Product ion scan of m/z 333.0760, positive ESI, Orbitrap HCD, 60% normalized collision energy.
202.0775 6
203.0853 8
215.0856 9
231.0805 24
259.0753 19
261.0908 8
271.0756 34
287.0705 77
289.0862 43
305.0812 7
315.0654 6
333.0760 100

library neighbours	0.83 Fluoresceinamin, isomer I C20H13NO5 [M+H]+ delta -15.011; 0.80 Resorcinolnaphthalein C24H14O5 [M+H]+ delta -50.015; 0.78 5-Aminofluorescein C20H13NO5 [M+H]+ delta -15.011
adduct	[M+H]+
neutral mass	332.0685
candidate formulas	C9H17FN2O8S (-0.7 ppm), C20H12O5 (+0.8 ppm), C14H18Cl2N2O3 (-2.2 ppm); 48 CHNOPSFCl formulas within 5 ppm
formula	C20H12O5
precursor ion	C20H13O5+
neutral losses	CO2 (carbon dioxide) to 289.0862, CH2O2 (formic acid (or H2O + CO)) to 287.0705
class	Benzopyrans / 1-benzopyrans
smiles	O=C1OC2(c3ccc(O)cc3Oc3cc(O)ccc32)c2ccccc21
name	fluorescein
